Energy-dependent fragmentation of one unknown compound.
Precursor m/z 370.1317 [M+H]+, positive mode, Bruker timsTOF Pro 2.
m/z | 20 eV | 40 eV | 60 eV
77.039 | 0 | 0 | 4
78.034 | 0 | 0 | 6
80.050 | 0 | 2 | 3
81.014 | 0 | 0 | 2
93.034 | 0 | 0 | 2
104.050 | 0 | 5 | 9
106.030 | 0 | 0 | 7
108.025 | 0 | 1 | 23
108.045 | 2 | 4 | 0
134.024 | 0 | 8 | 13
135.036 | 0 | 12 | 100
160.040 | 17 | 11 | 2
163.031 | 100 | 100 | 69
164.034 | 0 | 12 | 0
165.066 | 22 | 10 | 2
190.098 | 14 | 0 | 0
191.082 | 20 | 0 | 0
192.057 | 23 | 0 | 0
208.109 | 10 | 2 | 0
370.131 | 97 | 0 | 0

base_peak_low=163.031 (C8H4FN2O+); base_peak_high=135.036 (C7H4FN2+)
Q: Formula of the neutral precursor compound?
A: C18H16FN5O3
Q: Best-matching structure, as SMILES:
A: CNC(=O)c1ncoc1C1C2CC1N(C(=O)c1cc(F)cc3[nH]cnc13)C2
